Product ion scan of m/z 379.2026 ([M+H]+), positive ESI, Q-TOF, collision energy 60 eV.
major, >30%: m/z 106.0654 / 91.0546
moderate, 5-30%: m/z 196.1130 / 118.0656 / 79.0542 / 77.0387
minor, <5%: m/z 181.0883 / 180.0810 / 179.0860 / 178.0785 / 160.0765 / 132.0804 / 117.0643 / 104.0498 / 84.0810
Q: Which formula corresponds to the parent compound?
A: C23H26N2O3
Q: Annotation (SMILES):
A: O=C(C1CC(=O)N(c2ccccc2)C1)N1CCC(OCc2ccccc2)CC1
Q: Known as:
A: 4-[4-(benzyloxy)piperidine-1-carbonyl]-1-phenylpyrrolidin-2-one
